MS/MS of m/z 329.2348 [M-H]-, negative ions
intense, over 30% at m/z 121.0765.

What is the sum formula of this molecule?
C19H30N4O
Note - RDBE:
7
Functional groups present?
tertiary amine, urea, pyridine, pyrrolidine
What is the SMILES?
Cc1ccc(NC(=O)NCC2CCCN2C2CCCCC2)c(C)n1
Instrument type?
Orbitrap ID-X
Collision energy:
NCE 30
